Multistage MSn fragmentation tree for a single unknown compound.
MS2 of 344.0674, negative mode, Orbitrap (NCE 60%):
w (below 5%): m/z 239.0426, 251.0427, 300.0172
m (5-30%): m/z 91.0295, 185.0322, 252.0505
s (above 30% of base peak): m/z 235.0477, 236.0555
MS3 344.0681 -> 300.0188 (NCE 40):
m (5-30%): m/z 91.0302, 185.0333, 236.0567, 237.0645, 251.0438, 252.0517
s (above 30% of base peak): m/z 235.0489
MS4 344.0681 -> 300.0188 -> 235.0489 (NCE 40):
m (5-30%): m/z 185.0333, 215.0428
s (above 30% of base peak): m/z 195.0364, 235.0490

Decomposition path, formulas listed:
C14H13F3N3O2S- -(C2H6N)-> C12H7F3N2O2S- -(HO2S)-> C12H6F3N2-
Q: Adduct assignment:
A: [M-H]-
Q: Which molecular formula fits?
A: C14H14F3N3O2S
Q: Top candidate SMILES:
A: CN(C)S(=O)(=O)c1ccc(Nc2cccc(C(F)(F)F)c2)nc1
